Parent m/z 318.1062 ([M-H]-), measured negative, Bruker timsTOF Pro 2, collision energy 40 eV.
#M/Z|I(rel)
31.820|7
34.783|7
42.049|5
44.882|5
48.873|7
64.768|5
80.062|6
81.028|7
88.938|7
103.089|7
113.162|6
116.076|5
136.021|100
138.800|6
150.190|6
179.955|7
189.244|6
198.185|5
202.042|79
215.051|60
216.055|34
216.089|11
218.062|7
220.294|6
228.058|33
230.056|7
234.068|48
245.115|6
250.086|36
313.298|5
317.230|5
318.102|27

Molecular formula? C16H15F2N3O2. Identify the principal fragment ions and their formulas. 234.068 C14H8N3O-, 228.058 C12H7FN3O-, 42.049 C3H6-. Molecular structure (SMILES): O=C(c1c[nH]nc1-c1c(F)cccc1F)N1CC(O)C2(CC2)C1.
